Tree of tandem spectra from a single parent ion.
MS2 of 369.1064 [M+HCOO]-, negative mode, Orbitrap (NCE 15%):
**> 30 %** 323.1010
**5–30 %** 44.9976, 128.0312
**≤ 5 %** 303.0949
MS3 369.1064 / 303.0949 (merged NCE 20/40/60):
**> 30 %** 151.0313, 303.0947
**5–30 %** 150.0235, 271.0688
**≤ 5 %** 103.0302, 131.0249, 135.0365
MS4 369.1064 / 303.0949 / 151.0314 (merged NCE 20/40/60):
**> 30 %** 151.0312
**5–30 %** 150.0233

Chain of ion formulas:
C17H16F3N2O4-, minus CH3FO2 gives C16H13F2N2O2-, minus C9H9FO gives C7H4FN2O-
Which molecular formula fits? C16H15F3N2O2
Proposed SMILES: O(C)C(CNC(=O)Nc1c(F)cccc1F)c1cccc(F)c1
